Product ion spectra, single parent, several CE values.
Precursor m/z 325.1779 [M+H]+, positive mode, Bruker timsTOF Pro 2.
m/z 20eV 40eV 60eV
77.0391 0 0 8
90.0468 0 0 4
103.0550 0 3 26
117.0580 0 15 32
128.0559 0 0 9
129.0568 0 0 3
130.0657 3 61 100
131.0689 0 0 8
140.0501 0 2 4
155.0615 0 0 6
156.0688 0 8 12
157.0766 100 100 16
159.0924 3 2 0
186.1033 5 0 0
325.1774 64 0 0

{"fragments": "157.0766 C10H9N2+; 156.0688 C10H8N2+", "formula": "C17H20N6O", "smiles": "COC1CN(Cc2ccnn2-c2ccccc2)CC1c1c[nH]nn1"}
